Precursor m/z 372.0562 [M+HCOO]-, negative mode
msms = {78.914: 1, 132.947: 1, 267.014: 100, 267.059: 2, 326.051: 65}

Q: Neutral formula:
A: C13H18BrN3O2
Q: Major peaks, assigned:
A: 326.051 C13H17BrN3O2-; 267.014 C11H12BrN2O-
Q: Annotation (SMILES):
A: Cc1cc(Br)cnc1N1CCCC(O)(CC(N)=O)C1
Q: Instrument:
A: Bruker timsTOF Pro 2
Q: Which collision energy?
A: 20 eV
Q: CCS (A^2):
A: 177.0
